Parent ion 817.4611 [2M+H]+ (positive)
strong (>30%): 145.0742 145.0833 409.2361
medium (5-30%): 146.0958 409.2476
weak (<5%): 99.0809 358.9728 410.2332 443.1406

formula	C22H28N6O2
precursor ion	C44H57N12O4+
fragments	145.0742 C9H9N2+
smiles	N1(Cc2cnc3cc(C)ccn23)CCCC(n2ncc(N3CCC(O)C3)cc2=O)C1
instrument	Bruker timsTOF Pro 2
collision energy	40 eV
ccs	280.3
